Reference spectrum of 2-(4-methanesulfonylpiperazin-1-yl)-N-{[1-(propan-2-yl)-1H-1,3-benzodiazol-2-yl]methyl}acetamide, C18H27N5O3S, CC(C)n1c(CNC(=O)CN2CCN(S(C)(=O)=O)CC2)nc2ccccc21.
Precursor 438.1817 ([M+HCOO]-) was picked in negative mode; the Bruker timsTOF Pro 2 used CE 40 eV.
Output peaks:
{"peaks": [[82.0289, 5, "C4H4NO-"], [93.9961, 33, "CH4NO2S-"], [146.0724, 46, "C8H8N3-"], [147.0705, 3], [177.0714, 8], [203.0515, 2], [229.1099, 4, "C12H13N4O-"], [271.1543, 5], [272.1515, 33, "C14H18N5O-"], [297.1726, 4, "C17H21N4O-"], [314.1989, 34, "C17H24N5O-"], [350.1287, 100, "C15H20N5O3S-"], [392.1759, 50, "C18H26N5O3S-"]]}
